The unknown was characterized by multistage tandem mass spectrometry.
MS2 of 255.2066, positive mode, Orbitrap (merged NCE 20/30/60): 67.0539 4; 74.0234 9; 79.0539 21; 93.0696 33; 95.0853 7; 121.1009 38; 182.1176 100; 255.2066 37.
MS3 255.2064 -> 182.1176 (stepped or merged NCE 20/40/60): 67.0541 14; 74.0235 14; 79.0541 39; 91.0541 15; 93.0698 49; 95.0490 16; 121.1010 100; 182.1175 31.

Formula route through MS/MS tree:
C14H27N2O2+ -(C4H11N)-> C10H16NO2+
- Adduct: [M+H]+
- Neutral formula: C14H26N2O2
- Identify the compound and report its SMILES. CC(C)(C)OC(=O)NCC12CCC(N)(CC1)CC2
